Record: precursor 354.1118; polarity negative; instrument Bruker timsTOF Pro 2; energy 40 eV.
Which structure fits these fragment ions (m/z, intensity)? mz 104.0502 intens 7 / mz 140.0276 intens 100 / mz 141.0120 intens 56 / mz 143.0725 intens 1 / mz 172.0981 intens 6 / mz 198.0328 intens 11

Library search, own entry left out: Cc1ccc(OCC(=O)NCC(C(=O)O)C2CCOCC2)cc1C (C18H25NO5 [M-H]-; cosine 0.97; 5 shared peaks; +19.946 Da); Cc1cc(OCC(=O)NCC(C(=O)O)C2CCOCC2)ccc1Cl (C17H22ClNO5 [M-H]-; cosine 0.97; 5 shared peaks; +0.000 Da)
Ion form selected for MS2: [M-H]-
Formula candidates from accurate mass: C17H22ClNO5 (+1.2 ppm), C13H23F2N3O2S2 (-2.5 ppm), C14H27FNO2PS2 (-4.0 ppm); 77 CHNOPSFCl formulas within 10 ppm
Suggest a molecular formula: C17H22ClNO5
How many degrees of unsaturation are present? 7
List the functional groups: carboxylic acid; amide; benzene ring; aryl chloride
Structure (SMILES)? Cc1ccc(Cl)c(OCC(=O)NCC(C(=O)O)C2CCOCC2)c1
